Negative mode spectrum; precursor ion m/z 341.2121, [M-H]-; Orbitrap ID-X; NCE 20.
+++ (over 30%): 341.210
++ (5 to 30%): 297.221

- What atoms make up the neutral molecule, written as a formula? C22H30O3
- Chemical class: Benzoic acids and derivatives
- Where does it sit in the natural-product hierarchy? Polyketides > Aromatic polyketides
- Annotation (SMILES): C=CCC=CCC=CCCCCCCCc1cccc(O)c1C(=O)O
- Title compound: 2-Hydroxy-6-pentadeca-8,11,14-trienylbenzoic acid
- Top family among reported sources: Anacardiaceae
